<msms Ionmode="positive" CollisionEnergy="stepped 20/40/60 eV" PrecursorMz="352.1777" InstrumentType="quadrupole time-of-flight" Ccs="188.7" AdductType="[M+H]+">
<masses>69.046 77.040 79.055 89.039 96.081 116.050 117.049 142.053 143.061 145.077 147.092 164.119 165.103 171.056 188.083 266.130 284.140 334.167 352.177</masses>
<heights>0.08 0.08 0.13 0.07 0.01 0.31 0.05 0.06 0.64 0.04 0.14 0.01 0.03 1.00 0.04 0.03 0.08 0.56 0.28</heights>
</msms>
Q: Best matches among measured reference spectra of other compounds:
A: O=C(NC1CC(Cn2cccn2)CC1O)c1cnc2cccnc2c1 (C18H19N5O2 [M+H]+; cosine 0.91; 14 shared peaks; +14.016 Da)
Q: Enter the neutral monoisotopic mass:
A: 351.1695
Q: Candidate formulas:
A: C16H22FN5O3 (-0.7 ppm), C19H21N5O2 (+2.6 ppm), C18H26ClN3O2 (-2.7 ppm), C15H29NO6S (-3.2 ppm); 38 CHNOPSFCl formulas within 10 ppm
Q: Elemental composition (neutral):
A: C19H21N5O2
Q: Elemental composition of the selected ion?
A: C19H22N5O2+
Q: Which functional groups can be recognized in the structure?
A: amide; alcohol; benzene ring; pyrazole
Q: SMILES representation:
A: O=C(NC1CC(Cn2cccn2)CC1O)c1cccc(-c2ccn[nH]2)c1
